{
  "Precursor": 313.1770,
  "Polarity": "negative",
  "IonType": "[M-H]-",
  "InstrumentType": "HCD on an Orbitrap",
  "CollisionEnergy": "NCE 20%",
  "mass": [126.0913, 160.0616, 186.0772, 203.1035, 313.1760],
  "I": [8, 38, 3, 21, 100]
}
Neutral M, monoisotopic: 314.1855
Ion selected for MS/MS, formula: C16H21N6O-
Fragment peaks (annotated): 203.1035 C9H11N6-, 186.0772 C9H8N5-, 160.0616 C7H6N5-, 126.0913 C7H12NO-
What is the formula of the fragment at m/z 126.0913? C7H12NO-
Which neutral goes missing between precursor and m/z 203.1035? C7H10O
Composition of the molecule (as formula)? C16H22N6O
Unsaturation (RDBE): 9
Substructures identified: amide, pyrazole
Compound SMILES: O=C(NCCNc1ccc(-n2cccn2)nn1)C1CCCCC1
